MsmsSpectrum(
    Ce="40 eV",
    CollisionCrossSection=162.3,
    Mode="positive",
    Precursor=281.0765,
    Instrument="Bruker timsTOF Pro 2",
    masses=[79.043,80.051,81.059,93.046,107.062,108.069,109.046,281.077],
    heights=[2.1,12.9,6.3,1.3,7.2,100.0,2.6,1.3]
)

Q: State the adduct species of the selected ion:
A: [M+H]+
Q: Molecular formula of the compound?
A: C13H13FN2O2S
Q: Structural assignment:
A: Cc1cnccc1NS(=O)(=O)c1cc(F)ccc1C
